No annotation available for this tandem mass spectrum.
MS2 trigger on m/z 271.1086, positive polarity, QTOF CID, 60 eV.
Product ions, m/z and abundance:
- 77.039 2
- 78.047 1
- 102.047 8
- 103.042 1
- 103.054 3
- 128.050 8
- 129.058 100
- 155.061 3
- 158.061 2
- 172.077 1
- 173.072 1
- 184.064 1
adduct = [M+H]+
formula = C15H14N2O3
smiles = O=C(NC1(C(=O)O)CCC1)c1ccc2ncccc2c1
